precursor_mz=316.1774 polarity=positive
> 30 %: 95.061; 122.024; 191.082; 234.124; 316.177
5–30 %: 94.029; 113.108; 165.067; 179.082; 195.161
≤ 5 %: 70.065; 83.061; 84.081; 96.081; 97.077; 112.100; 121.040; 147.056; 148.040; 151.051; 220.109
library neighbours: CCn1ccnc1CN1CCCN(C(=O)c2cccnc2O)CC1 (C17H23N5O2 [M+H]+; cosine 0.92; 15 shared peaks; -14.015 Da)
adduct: [M+H]+
neutral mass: 315.1695
formula: C16H21N5O2
smiles: Cn1ccnc1CN1CCCN(C(=O)c2cccnc2O)CC1
name: 3-{4-[(1-methyl-1H-imidazol-2-yl)methyl]-1,4-diazepane-1-carbonyl}pyridin-2-ol
instrument: Bruker timsTOF Pro 2
collision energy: 20/40/60 eV combined
ccs: 167.8
